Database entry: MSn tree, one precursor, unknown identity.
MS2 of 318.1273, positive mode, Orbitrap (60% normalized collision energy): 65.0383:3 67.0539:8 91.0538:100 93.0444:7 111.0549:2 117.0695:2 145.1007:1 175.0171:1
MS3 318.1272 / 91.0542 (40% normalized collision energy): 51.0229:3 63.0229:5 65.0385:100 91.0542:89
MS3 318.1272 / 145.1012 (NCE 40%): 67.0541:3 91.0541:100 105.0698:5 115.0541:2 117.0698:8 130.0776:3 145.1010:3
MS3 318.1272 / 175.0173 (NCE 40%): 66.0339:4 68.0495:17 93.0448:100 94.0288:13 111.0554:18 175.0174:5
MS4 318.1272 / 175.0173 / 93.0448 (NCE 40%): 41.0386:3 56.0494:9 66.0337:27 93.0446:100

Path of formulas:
C16H20N3O2S+, minus C9H13N3O2S gives C7H7+
C16H20N3O2S+, minus C5H7N3O2S gives C11H13+
Which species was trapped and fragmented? [M+H]+. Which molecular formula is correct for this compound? C16H19N3O2S. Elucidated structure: NS(=O)(=O)c1cccnc1NCC1(c2ccccc2)CCC1.
